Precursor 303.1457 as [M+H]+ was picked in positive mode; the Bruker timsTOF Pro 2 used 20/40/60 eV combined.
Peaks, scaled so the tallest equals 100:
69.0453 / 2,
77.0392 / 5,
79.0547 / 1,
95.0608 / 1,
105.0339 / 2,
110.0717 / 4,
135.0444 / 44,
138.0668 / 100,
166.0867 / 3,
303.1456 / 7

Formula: C15H18N4O3
Fragments: 138.0668 C6H8N3O+; 135.0444 C8H7O2+; 77.0392 C6H5+
Diagnostic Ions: 135.0444 = methylenedioxybenzyl or methoxybenzoyl, 77.0392 = phenyl
Smiles: Cc1cc(NC(=O)N(C)Cc2ccc3c(c2)OCO3)n(C)n1
